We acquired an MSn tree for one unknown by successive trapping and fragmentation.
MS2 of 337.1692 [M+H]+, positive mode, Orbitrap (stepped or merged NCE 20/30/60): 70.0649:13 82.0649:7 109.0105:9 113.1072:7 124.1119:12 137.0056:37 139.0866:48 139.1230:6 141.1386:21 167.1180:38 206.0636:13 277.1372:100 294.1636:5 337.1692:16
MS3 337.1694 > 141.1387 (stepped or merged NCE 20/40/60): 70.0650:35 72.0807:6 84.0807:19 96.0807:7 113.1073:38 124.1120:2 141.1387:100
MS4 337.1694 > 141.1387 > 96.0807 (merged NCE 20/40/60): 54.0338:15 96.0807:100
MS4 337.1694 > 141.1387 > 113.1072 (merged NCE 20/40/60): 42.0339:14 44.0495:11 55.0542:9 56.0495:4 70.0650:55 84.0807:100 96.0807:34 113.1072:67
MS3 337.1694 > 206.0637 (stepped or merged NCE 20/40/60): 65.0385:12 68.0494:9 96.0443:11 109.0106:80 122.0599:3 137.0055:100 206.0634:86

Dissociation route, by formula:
C16H25N4O2S+ -(C8H8N2O2S)-> C8H17N2+ -(C2H7N)-> C6H10N+
C16H25N4O2S+ -(C8H8N2O2S)-> C8H17N2+ -(C2H4)-> C6H13N2+
C16H25N4O2S+ -(C5H13N3O)-> C11H12NOS+
Identify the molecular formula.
C16H24N4O2S
Structure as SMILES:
NC(=O)NC(CC(=O)N1CCC(N2CCCC2)C1)c1cccs1
